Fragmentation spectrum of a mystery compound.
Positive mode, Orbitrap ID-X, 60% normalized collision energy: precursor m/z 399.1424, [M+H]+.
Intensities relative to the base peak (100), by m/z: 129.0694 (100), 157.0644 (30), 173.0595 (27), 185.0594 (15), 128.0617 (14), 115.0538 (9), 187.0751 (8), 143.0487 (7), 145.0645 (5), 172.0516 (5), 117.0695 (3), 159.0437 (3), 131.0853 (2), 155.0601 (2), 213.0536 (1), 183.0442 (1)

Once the [M+H]+ adduct is accounted for, M = 399.1424 - 1.0073 = 398.1351 Da.
75 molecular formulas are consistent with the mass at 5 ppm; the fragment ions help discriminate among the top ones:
C16H23N4O6P -1.0 ppm, 100%
C17H23ClN4O5 -1.4 ppm, 100%
C18H24ClFN4OS +2.0 ppm, 100%
C17H24FN4O2PS +2.4 ppm, 100%
C22H22O7 -3.6 ppm, 99%
Result: C22H22O7 (-3.6 ppm, RDBE 12). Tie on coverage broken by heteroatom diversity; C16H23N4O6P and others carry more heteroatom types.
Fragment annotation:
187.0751 C12H11O2+, loss of C10H12O5
185.0594 C12H9O2+, loss of C10H14O5
173.0595 C11H9O2+, loss of C11H14O5
157.0644 C11H9O+, loss of C11H14O6
145.0645 C10H9O+, loss of C12H14O6
143.0487 C10H7O+, loss of C12H16O6
129.0694 C10H9+, loss of C12H14O7
128.0617 C10H8+, loss of C12H15O7
115.0538 C9H7+, loss of C13H16O7
Taken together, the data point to Deoxypodophyllotoxin (C22H22O7; COc1cc(C2c3cc4c(cc3CC3COC(=O)C32)OCO4)cc(OC)c1OC).
